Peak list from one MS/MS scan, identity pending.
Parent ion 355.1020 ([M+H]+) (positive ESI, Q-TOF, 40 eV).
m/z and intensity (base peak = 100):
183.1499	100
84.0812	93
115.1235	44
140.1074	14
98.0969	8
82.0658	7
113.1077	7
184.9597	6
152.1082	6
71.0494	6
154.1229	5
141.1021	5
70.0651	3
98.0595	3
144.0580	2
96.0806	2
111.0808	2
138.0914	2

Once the [M+H]+ adduct is accounted for, M = 355.1020 - 1.0073 = 354.0947 Da.
Allowing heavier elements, C16H23BrN2O2 fits at +1.2 ppm (RDBE 6).
Product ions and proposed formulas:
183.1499 C10H19N2O+, loss of C6H5BrO
140.1074 C8H14NO+, loss of C8H10BrNO
115.1235 C6H15N2+, loss of C10H9BrO2
113.1077 C6H13N2+, loss of C10H11BrO2
98.0969 C6H12N+, loss of C10H12BrNO2
84.0812 C5H10N+, loss of C11H14BrNO2
82.0658 C5H8N+, loss of C11H16BrNO2
Substructure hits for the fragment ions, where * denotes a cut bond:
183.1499 *CCCC(=O)N1CCC(CNC)C1
115.1235 *N1CCC(CNC)C1
113.1077 *N1CCC(CNC)C1
98.0969 *CCC(C*)CNC
Our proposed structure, CNCC1CCN(C(=O)CCCOc2ccccc2Br)C1, matches the formula C16H23BrN2O2.
